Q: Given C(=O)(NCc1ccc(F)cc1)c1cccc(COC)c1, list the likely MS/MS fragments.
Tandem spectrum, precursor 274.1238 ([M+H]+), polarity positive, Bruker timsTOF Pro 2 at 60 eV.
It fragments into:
+++ [above 30% of base peak] at m/z 83.0293	109.0452 [C7H6F+].
++ [5-30%] at m/z 89.0386 [C7H5+].
CCS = 167.1
